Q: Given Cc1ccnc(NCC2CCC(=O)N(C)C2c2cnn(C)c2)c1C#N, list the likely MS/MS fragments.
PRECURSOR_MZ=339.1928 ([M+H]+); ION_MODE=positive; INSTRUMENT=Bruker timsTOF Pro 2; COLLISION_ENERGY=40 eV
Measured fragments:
(80.050 2.2) (C5H6N+)|(94.066 7.1) (C6H8N+)|(95.061 6.8) (C5H7N2+)|(117.045 2.8) (C7H5N2+)|(119.061 3.8) (C7H7N2+)|(120.082 2.2) (C8H10N+)|(121.077 91.3) (C7H9N2+)|(133.076 100.0) (C8H9N2+)|(135.093 7.6) (C8H11N2+)|(146.072 52.7) (C8H8N3+)|(147.092 13.8) (C9H11N2+)|(149.108 9.8) (C9H13N2+)|(163.087 44.5) (C9H11N2O+)|(175.087 18.0) (C10H11N2O+)|(194.129 62.7) (C10H16N3O+)|(206.130 10.3) (C11H16N3O+)
